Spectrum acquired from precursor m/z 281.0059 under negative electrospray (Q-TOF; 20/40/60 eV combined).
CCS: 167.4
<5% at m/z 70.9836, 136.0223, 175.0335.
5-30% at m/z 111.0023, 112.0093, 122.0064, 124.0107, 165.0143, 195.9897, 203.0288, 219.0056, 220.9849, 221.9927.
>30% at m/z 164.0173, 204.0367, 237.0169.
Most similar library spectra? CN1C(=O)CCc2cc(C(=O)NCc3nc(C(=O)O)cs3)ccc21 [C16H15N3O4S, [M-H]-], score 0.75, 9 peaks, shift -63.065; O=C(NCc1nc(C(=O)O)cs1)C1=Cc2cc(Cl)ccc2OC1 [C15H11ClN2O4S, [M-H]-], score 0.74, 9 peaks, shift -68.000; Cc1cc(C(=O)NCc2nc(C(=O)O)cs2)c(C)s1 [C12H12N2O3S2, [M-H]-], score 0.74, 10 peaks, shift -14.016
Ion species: [M-H]-
Proposed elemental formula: C11H10N2O3S2
What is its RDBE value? 8
Substructure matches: carboxylic acid, amide, thiophene, thiazole
Identify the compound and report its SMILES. n1c(C(=O)O)csc1CNC(=O)c1cscc1C
